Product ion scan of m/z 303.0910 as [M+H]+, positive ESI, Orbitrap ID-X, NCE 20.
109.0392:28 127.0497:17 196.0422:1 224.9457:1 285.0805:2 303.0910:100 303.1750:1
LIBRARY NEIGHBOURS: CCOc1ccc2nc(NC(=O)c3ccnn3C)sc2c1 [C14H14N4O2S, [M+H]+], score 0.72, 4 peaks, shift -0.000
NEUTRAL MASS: 302.0837
CANDIDATE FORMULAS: C14H14N4O2S (-0.1 ppm), C12H16FN2O4P (+1.8 ppm), C9H15ClN8S (+2.8 ppm), C8H17Cl2FN6O (+4.1 ppm), C7H17ClFN6O2P (+4.7 ppm); 26 CHNOPSFCl formulas within 5 ppm
FORMULA: C14H14N4O2S
SMILES: COc1ccc(C)c2sc(NC(=O)c3ccn(C)n3)nc12
